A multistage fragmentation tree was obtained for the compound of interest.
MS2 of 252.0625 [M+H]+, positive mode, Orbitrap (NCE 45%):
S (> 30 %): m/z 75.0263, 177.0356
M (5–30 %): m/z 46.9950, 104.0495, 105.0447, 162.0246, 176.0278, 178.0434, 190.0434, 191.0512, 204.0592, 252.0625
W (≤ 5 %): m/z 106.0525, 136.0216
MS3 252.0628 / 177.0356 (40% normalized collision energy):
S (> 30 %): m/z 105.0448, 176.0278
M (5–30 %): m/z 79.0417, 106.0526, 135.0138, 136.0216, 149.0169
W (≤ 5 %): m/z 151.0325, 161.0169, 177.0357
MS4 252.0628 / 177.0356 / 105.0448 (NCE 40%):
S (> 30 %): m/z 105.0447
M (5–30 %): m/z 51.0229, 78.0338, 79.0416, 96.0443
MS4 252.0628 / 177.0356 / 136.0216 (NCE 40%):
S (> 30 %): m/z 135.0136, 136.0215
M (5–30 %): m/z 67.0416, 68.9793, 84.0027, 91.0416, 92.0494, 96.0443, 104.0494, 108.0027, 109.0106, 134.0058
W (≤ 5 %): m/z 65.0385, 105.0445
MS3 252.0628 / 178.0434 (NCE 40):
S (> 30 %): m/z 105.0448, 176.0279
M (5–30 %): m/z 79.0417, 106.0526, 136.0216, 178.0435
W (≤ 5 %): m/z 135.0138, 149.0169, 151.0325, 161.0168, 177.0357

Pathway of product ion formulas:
C11H14N3S2+, minus C3H7S gives C8H7N3S+, minus CHN2 gives C7H6NS+
C11H14N3S2+, minus C3H6S gives C8H8N3S+
1. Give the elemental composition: C11H13N3S2
2. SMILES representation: C(CSC)Nc1nc(-c2cccnc2)cs1
